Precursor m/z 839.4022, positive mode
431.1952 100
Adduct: [2M+Na]+
Formula: C24H28N2O4
Smiles: CC(C)c1ccc2c(c1)C1(CCO2)CC1C(=O)NCc1cccc(OCC(N)=O)c1
Instrument: Bruker timsTOF Pro 2
Collision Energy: 20/40/60 eV combined
Ccs: 280.9
